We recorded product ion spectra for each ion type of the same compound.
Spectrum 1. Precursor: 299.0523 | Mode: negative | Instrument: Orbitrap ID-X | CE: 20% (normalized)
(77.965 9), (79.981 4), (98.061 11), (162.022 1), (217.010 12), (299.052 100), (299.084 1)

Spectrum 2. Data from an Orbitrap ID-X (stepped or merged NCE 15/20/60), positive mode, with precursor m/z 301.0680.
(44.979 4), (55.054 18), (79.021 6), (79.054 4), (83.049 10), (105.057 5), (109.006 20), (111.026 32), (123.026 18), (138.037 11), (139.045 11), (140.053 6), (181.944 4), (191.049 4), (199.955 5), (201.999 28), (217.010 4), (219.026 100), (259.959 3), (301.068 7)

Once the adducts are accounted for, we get 300.0596 from 299.0523 as [M-H]-; 300.0607 from 301.0680 as [M+H]+.
{"formula": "C12H16N2O3S2", "fragments": "from the [M-H]- precursor, 217.010 C7H9N2O2S2-, 98.061 C5H8NO-, 79.981 H2NO2S-, 77.965 NO2S-", "smiles": "O=C(CC1CC1)NS(=O)(=O)N1CCc2sccc2C1"}
